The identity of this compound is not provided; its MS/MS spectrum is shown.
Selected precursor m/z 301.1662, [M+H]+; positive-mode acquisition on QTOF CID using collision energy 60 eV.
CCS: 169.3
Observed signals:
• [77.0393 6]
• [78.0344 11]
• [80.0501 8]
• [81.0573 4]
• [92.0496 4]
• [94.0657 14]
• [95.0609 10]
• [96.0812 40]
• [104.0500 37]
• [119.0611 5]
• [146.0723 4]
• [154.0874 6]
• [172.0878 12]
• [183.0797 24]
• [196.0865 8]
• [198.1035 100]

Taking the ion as [M+H]+, the neutral mass is 301.1662 - 1.0073 = 300.1589 Da.
Even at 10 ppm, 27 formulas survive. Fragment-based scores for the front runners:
C16H20N4O2 +1.0 ppm, 100%
C11H21ClN8 +3.8 ppm, 84%
C14H25N2O3P -4.5 ppm, 92%
C9H17FN10O +6.1 ppm, 100%
C12H16N10 +9.9 ppm, 98%
Tie-break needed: C16H20N4O2 = C9H17FN10O on fragment coverage. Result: C16H20N4O2 (+1.0 ppm, RDBE 9).
Assigned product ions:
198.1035 C12H12N3+, loss of C4H9NO2
172.0878 C10H10N3+, loss of C6H11NO2
104.0500 C7H6N+, loss of C9H15N3O2
96.0812 C6H10N+, loss of C10H11N3O2
94.0657 C6H8N+, loss of C10H13N3O2
80.0501 C5H6N+, loss of C11H15N3O2
78.0344 C5H4N+, loss of C11H17N3O2
The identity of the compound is c1(-c2ccccc2)n[nH]c(C2CCN(CCC(=O)O)CC2)n1, formula C16H20N4O2.
